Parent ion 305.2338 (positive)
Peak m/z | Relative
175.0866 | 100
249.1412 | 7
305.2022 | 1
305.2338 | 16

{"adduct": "[M+H]+", "candidate_formulas": "C17H28N4O (+0.7 ppm), C17H36S2 (+2.2 ppm), C14H29FN4O2 (-3.1 ppm); 4 CHNOPSFCl formulas within 5 ppm", "formula": "C17H28N4O", "fragments": "175.0866 C10H11N2O+", "class": "Organoheterocyclic compounds / Benzimidazoles", "smiles": "CCN(CC)CCCNCc1ccc2c(c1)n(C)c(=O)n2C", "instrument": "Orbitrap ID-X", "collision_energy": "15% (normalized)"}
